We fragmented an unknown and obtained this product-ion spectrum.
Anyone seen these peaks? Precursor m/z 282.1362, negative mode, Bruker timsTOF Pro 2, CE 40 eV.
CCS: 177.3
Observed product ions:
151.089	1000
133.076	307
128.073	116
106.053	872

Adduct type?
[M-H]-
What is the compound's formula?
C15H17N5O
Enter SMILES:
N#Cc1ncccc1NCC1CCCOC1c1cn[nH]c1
